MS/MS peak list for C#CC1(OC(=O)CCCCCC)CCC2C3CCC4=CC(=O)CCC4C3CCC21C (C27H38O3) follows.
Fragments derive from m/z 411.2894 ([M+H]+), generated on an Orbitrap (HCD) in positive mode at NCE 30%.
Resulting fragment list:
**+++, over 30%** 83.049 [C5H7O+]; 85.101 [C6H13+]; 93.070 [C7H9+]; 107.085 [C8H11+]; 109.064 [C7H9O+]; 113.096 [C7H13O+]; 119.085 [C9H11+]; 145.101 [C11H13+]; 171.117 [C13H15+]; 281.190 [C20H25O+]
**++, 5 to 30%** 57.070 [C4H9+]; 105.070 [C8H9+]; 157.101 [C12H13+]; 169.101 [C13H13+]; 173.133 [C13H17+]; 181.102 [C14H13+]; 195.115; 221.132 [C17H17+]; 263.178 [C20H23+]
